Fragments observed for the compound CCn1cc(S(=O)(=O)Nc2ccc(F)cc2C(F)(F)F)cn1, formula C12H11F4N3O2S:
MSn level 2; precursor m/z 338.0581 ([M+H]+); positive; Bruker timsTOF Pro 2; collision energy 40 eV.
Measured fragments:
81.0454(9); 95.0616(2); 96.0688(100) <C5H8N2+>; 159.0275(29); 178.0280(11) <C7H4F4N+>; 179.0360(31);
206.0534(7)
Ion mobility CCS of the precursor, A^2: 167.4
